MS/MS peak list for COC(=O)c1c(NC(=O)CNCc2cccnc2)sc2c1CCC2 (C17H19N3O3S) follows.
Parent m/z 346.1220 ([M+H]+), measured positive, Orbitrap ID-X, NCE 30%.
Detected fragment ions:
92.049: 29 = C6H6N+
94.065: 4 = C6H8N+
121.076: 100 = C7H9N2+
166.032: 3 = C8H8NOS+
198.058: 13 = C9H12NO2S+
314.096: 6 = C16H16N3O2S+
